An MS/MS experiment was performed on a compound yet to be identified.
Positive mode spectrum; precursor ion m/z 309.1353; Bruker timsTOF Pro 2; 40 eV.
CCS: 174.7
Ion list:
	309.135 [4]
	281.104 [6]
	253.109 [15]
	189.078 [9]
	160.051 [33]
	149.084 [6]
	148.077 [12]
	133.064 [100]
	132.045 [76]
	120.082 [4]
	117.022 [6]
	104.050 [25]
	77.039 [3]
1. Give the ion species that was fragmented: [M+H]+
2. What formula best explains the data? C17H16N4O2
3. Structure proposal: Cc1ccc2c(c1)OCCN2C(=O)c1ccc2c(c1)nnn2C
